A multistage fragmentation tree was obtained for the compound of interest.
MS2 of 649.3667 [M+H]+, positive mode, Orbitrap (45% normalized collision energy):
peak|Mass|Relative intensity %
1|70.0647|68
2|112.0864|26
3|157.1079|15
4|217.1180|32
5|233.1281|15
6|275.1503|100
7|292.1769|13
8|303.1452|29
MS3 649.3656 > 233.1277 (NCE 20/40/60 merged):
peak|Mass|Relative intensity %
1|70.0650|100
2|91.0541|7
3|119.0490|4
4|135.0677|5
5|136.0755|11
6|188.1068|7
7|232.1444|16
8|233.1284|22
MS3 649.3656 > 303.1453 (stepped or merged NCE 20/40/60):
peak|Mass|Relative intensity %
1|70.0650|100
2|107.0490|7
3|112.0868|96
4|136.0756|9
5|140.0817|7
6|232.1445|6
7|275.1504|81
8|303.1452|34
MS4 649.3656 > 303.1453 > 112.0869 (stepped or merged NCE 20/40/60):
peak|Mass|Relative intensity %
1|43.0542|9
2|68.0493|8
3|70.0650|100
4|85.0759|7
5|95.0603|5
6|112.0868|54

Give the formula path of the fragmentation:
C30H49N8O8+ -(C17H32N6O6)-> C13H17N2O2+
C30H49N8O8+ -(C15H30N4O5)-> C15H19N4O3+ -(C10H9NO3)-> C5H10N3+
1. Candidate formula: C30H48N8O8
2. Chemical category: Organic Polymers > Polypeptides
3. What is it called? proctolin
4. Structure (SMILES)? CC(C)CC(NC(=O)C(Cc1ccc(O)cc1)NC(=O)C(N)CCCN=C(N)N)C(=O)N1CCCC1C(=O)NC(C(=O)O)C(C)O
